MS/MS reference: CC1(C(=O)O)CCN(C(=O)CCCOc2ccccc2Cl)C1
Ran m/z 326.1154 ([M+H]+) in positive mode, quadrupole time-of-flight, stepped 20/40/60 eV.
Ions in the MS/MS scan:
TALL (above 30% of base peak): m/z 198.114 [C10H16NO3+]
MEDIUM (5-30%): m/z 84.081 [C5H10N+] 128.072 [C6H10NO2+] 130.087 [C6H12NO2+] 326.116 [C16H21ClNO4+]
SHORT (below 5%): m/z 112.077 [C6H10NO+]
Collision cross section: 174.3
